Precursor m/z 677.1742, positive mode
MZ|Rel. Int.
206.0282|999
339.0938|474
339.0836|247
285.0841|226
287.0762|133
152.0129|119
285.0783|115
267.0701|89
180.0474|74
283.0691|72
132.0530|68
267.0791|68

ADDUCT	[2M+H]+
NEUTRAL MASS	338.0837
FORMULA	C17H14N4O2S
SMILES	c1cc(NC(=O)c2ccc3c(c2)NC(=O)CCS3)cc2cn[nH]c12
INSTRUMENT	Bruker timsTOF Pro 2
COLLISION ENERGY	60 eV
CCS	265.1
